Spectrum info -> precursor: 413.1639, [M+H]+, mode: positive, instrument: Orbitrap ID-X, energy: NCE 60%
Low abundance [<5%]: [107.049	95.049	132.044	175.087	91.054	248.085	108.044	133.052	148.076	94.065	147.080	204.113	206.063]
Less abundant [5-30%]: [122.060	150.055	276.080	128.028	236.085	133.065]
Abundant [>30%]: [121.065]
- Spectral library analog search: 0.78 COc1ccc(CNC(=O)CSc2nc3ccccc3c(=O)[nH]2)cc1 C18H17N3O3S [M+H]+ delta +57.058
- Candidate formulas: C21H24N4O3S (-0.7 ppm), C13H28N6O5S2 (+0.9 ppm), C13H23ClF6N6 (-2.6 ppm), C19H29N2O4PS (-4.7 ppm); 77 CHNOPSFCl formulas within 5 ppm
- What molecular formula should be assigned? C21H24N4O3S
- Which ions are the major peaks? 150.055 C8H8NO2+, 122.060 C7H8NO+, 121.065 C8H9O+
- What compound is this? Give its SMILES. CCOc1ccc(NC(=O)CSc2nnc(Cc3ccc(OC)cc3)n2C)cc1
